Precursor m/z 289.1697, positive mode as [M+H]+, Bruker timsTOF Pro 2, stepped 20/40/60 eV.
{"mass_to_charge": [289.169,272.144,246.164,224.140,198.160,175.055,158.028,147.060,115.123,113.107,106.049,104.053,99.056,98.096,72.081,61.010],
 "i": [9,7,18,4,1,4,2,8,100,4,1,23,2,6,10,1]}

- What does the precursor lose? H3N (ammonia) to 272.144; CHNO (isocyanic acid) to 246.164
- Molecular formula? C12H24N4O2S
- How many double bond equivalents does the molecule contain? 3
- Assigned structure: CSCCC(NC(N)=O)C(=O)N1CCN(C)CC1C
